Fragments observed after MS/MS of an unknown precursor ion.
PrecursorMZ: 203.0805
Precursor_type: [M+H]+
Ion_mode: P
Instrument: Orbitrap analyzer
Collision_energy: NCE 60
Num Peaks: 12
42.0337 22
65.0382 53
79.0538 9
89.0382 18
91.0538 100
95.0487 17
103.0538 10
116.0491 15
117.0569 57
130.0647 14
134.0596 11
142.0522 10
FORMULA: C11H10N2O2
SMILES: Cc1ccn(-c2cccc(C(=O)O)c2)n1
NAME: 3-(3-methyl-1H-pyrazol-1-yl)benzoic acid
